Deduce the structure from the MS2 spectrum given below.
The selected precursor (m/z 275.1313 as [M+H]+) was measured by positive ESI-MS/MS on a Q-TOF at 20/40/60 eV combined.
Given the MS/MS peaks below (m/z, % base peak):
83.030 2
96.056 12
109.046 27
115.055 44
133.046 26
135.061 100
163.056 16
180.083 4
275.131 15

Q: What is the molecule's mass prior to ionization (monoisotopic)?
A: 274.1230
Q: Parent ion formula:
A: C14H16FN4O+
Q: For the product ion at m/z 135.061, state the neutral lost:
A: C5H8N4O
Q: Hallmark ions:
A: 109.046 = fluorobenzyl
Q: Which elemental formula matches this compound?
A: C14H15FN4O
Q: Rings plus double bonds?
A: 9
Q: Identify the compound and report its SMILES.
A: CC(NC(=O)C1(c2ccccc2F)CC1)c1nc[nH]n1
Q: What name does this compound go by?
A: 1-(2-fluorophenyl)-N-[1-(1H-1,2,4-triazol-3-yl)ethyl]cyclopropane-1-carboxamide
